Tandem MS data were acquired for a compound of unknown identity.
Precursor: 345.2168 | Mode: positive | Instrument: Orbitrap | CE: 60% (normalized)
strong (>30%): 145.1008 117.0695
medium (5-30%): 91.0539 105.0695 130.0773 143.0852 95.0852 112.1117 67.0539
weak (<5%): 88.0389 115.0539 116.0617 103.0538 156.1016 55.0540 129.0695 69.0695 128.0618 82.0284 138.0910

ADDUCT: [M+H]+
FORMULA: C20H28N2O3
SMILES: CC1CC(CO)CN(C(=O)C(=O)NC2CC(C)(C)c3ccccc32)C1
